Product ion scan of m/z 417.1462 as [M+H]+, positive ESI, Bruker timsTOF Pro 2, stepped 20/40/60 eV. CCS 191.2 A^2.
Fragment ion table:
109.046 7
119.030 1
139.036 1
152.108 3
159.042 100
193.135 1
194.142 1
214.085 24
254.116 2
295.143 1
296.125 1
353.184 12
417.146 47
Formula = C19H23F3N2O3S
Smiles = O=C1CCC2CN(S(=O)(=O)Cc3cccc(C(F)(F)F)c3)CCC2N1C1CC1
